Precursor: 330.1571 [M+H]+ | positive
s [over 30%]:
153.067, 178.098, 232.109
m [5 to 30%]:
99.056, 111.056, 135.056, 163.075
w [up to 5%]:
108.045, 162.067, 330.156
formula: C16H19N5O3
smiles: CCc1nn(CCC(=O)Nc2cc(C)on2)c(=O)c(C#N)c1CC
name: 3-(5-cyano-3,4-diethyl-6-oxo-1,6-dihydropyridazin-1-yl)-N-(5-methyl-1,2-oxazol-3-yl)propanamide
instrument: Bruker timsTOF Pro 2
collision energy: stepped 20/40/60 eV
ccs: 181.2
